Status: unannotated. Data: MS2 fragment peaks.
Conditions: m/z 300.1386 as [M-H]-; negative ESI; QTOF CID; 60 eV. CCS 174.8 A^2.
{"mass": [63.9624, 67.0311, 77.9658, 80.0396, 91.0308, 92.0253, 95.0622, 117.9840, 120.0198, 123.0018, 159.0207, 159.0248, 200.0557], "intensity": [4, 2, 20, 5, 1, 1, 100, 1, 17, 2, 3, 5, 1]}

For [M-H]- the neutral molecule weighs 300.1386 + 1.0073 = 301.1459.
30 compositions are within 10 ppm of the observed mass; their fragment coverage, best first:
C13H23N3O3S -0.5 ppm, 94%
C10H24FN3O4S -4.2 ppm, 84%
C9H22F2N5O2P -6.8 ppm, 83%
Note: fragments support C13H23N3O3S best. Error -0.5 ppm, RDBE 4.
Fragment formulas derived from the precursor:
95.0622 C5H7N2-, loss of C8H15NO3S
80.0396 C4H4N2-, loss of C9H18NO3S
77.9658 NO2S-, loss of C13H22N2O
63.9624 O2S-, loss of C13H22N3O
Fragment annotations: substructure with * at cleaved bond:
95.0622 *c1cnn(CC)c1
80.0396 *Cn1cc(*)cn1
77.9658 *NS(*)(=O)=O
It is 1-ethyl-N-(3-methoxy-2,2,3-trimethylcyclobutyl)-1H-pyrazole-4-sulfonamide, C13H23N3O3S; SMILES string CCn1cc(S(=O)(=O)NC2CC(C)(OC)C2(C)C)cn1.
